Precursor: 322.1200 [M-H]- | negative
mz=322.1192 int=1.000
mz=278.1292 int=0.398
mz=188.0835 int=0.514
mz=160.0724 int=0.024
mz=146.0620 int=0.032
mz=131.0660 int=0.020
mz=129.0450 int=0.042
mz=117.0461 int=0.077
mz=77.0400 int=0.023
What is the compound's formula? C18H17N3O3. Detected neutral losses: CO2 (carbon dioxide) to 278.1292. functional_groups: carboxylic acid; amide; benzene ring; pyrazole. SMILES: CN(Cc1ccc(C(=O)O)cc1)C(=O)Cn1ncc2ccccc21. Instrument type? Bruker timsTOF Pro 2. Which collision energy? 20 eV. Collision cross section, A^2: 185.9.
